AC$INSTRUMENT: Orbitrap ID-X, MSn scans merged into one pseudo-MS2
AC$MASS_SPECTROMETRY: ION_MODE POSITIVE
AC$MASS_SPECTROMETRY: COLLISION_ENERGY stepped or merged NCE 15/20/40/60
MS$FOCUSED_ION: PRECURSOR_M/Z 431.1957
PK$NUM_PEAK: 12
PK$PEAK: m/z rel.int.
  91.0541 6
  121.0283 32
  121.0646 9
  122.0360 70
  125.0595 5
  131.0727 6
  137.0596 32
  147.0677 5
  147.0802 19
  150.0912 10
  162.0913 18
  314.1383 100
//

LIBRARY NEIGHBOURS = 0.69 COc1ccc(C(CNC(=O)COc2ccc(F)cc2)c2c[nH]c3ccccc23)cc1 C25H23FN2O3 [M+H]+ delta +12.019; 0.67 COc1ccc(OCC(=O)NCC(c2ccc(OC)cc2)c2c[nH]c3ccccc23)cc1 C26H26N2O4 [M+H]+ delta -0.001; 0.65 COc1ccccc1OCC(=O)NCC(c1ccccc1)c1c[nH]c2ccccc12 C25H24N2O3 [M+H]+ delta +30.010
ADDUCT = [M+H]+
FORMULA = C26H26N2O4
FRAGMENTS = 314.1383 C18H20NO4+, 162.0913 C10H12NO+, 137.0596 C8H9O2+, 122.0360 C7H6O2+, 121.0283 C7H5O2+
DIAGNOSTIC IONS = 91.0541 = benzyl/tropylium
SMILES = COc1ccc(C(CNC(=O)COc2ccccc2OC)c2c[nH]c3ccccc23)cc1
